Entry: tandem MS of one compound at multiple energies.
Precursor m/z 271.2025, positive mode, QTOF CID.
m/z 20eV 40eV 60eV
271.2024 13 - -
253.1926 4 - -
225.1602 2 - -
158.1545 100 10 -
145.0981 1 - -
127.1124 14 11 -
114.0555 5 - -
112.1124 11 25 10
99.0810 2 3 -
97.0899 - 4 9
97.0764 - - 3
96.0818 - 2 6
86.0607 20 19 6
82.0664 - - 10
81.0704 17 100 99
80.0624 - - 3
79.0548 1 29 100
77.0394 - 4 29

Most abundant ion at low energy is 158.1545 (C9H20NO+); at high energy it is 79.0548 (C6H7+).
adduct: [M+H]+
formula: C14H26N2O3
smiles: CCOC1CC(N(C)C(=O)C2(N)CC(O)C2)C1(C)C
name: 1-amino-N-(3-ethoxy-2,2-dimethylcyclobutyl)-3-hydroxy-N-methylcyclobutane-1-carboxamide
